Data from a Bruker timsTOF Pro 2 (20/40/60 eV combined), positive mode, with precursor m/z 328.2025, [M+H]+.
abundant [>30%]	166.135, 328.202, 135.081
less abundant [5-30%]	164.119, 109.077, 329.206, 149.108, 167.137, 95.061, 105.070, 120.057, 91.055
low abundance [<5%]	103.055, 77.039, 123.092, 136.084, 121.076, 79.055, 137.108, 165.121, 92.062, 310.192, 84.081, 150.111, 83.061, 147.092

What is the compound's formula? C19H25N3O2. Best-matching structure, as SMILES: COc1cc(CC(=O)N2CCC(c3cc(C)n[nH]3)CC2)ccc1C.
